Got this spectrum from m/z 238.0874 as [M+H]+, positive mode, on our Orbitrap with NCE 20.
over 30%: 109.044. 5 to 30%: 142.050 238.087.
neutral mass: 237.0801
candidate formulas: C12H12FNO3 (0.0 ppm), C8H11N7S (+1.9 ppm), C7H13ClFN5O (+3.6 ppm), C6H13FN5O2P (+4.4 ppm), C15H11NO2 (+4.8 ppm); 8 CHNOPSFCl formulas within 5 ppm
formula: C12H12FNO3
precursor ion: C12H13FNO3+
fragments: 142.050 C6H8NO3+, 109.044 C7H6F+
diagnostic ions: 109.044 = fluorobenzyl
groups: carboxylic acid, lactam, benzene ring, aryl fluoride
smiles: O=C(O)C1CC(=O)N(Cc2cccc(F)c2)C1
